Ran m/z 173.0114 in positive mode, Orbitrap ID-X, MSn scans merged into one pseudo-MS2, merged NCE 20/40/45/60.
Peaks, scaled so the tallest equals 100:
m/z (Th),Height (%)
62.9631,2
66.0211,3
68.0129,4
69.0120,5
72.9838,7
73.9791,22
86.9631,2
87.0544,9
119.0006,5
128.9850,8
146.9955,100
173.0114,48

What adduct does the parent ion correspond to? [M+H]+. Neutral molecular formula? C6H5ClN2O2. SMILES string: Clc1cc2c(nn1)OCCO2.
